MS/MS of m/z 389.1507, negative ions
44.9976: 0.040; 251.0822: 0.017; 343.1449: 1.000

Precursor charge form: [M+HCOO]-
Exact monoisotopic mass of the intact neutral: 344.1525
Possible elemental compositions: C22H20N2O2 (+0.1 ppm), C9H19F3N8O3 (-2.1 ppm), C16H26Cl2N4 (-2.8 ppm), C9H25ClN8O2S (+4.4 ppm); 30 CHNOPSFCl formulas within 5 ppm
Give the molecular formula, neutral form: C22H20N2O2
Annotated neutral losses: CH2O2 (formic acid from the adduct) to 343.1449
Structure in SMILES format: Cc1ccc(NC(=O)c2cccc(NC(=O)Cc3ccccc3)c2)cc1
MS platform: Orbitrap ID-X
Collision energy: NCE 20%
